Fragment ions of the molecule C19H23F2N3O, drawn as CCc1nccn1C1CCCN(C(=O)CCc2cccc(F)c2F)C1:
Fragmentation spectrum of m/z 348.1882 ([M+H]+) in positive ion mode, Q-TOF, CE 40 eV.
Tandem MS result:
<84.082, 1000>,
<97.078, 42>,
<141.052, 197>,
<252.120, 176>
Collision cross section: 175.3
